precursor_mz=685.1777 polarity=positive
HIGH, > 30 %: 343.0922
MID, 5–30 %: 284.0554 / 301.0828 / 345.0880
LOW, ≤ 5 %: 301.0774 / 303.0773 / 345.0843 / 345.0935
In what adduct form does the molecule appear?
[2M+H]+
Predicted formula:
C18H18N2OS2
Tentative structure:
CC(=O)NCCc1ccc(-c2csc(-c3ccc(C)cc3)n2)s1
Which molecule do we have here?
N-(2-{5-[2-(4-methylphenyl)-1,3-thiazol-4-yl]thiophen-2-yl}ethyl)acetamide
Which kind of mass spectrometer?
Bruker timsTOF Pro 2
Collision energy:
40 eV
CCS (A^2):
248.9
